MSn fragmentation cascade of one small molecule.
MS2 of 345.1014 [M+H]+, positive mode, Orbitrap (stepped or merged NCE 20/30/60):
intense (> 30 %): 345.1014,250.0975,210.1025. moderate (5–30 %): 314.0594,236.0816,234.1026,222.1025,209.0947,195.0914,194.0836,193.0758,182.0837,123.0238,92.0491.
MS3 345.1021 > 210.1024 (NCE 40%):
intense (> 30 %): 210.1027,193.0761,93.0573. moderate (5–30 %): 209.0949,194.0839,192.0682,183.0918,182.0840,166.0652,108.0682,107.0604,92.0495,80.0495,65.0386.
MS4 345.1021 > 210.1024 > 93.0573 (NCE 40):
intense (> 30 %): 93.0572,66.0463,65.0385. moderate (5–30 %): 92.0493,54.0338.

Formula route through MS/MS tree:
C16H17N4O3S+ -(C3H5NO3S)-> C13H12N3+ -(C7H5N2)-> C6H7N+
- From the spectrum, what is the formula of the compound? C16H16N4O3S
- Best-matching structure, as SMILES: CNS(=O)(=O)CC(=O)Nc1ccc(-n2ncc3ccccc32)cc1
